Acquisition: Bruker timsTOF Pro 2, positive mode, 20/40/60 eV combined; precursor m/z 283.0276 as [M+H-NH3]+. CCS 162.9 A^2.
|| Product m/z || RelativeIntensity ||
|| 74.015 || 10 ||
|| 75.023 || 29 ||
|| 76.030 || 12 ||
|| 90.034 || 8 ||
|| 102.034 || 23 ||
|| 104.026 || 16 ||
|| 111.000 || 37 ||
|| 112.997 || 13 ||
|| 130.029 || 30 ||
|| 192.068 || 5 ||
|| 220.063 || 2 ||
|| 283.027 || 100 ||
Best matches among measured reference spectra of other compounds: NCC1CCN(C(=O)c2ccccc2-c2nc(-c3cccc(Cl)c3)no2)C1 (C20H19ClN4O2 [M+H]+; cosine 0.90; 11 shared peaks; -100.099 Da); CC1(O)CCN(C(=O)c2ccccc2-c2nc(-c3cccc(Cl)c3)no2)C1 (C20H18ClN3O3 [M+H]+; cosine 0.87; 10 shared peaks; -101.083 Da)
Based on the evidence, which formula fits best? C15H10ClN3O2
Major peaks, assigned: 130.029 C8H4NO+, 111.000 C6H4Cl+, 102.034 C7H4N+, 76.030 C6H4+, 75.023 C6H3+
Which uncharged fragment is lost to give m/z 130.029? C7H4ClNO
Record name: 2-[3-(3-chlorophenyl)-1,2,4-oxadiazol-5-yl]benzamide
Write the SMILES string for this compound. NC(=O)c1ccccc1-c1nc(-c2cccc(Cl)c2)no1
